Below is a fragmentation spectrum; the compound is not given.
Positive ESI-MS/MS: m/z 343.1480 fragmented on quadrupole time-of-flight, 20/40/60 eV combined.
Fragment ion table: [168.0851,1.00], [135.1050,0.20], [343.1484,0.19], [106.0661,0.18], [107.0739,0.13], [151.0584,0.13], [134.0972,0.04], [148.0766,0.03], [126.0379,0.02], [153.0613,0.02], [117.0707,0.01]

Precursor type [M+H]+; M(neutral) = 343.1480 - 1.0073 = 342.1407 Da.
Elemental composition C19H22N2O2S (+1.5 ppm, RDBE 10), picked from 67 formulas within 10 ppm.
Key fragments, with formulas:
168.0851 C9H14NS+, loss of C10H9NO2
151.0584 C9H11S+, loss of C10H12N2O2
134.0972 C9H12N+, loss of C10H11NO2S
107.0739 C7H9N+, loss of C12H14NO2S
106.0661 C7H8N+, loss of C12H15NO2S
The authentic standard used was 2-(4-acetamidophenyl)-N-(3-methyl-4,5,6,7-tetrahydro-1-benzothiophen-2-yl)acetamide, C19H22N2O2S, SMILES CC(=O)Nc1ccc(CC(=O)Nc2sc3c(c2C)CCCC3)cc1.
